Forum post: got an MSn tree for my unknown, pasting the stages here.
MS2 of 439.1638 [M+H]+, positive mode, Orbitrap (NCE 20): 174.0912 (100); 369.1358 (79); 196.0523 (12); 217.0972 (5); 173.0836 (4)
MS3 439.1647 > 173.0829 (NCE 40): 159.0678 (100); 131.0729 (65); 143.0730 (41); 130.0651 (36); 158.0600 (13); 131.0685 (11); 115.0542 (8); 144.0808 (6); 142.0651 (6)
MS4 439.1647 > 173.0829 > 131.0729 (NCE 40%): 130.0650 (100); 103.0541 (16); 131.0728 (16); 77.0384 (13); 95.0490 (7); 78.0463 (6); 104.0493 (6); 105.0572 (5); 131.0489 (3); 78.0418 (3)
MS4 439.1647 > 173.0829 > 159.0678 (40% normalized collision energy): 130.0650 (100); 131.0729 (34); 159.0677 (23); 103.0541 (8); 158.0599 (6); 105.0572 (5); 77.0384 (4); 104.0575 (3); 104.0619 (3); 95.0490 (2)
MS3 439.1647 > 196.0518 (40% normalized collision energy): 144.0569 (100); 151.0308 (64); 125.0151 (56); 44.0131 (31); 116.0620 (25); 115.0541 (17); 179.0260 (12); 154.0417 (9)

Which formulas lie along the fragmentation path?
C22H24ClN6O2+ -(C13H15ClN2O2)-> C9H9N4+ -(N3)-> C9H9N+
C22H24ClN6O2+ -(C12H13N5O)-> C10H11ClNO+
Q: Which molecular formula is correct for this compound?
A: C22H23ClN6O2
Q: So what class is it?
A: Indoles
Q: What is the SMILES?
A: COc1ccc2[nH]cc(CCNC(=O)CC(Cn3cnnn3)c3ccc(Cl)cc3)c2c1
